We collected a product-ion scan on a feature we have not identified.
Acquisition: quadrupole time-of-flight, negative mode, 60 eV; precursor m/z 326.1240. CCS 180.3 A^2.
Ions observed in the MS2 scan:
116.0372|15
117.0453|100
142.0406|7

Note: [M-H]- assumed; M = 326.1240 + 1.0073 = 327.1313 Da.
Mass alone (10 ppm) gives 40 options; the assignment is C16H17N5O3, error -5.7 ppm, RDBE 11.
Subformula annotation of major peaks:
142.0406 C8H4N3-, loss of C8H12N2O3
117.0453 C7H5N2-, loss of C9H11N3O3
Hit: (2R,3S)-2-methyl-3-(3-methyl-1,2,4-oxadiazol-5-yl)-4-{1H-pyrrolo[3,2-c]pyridine-2-carbonyl}morpholine, C16H17N5O3, Cc1noc(C2C(C)OCCN2C(=O)c2cc3cnccc3[nH]2)n1
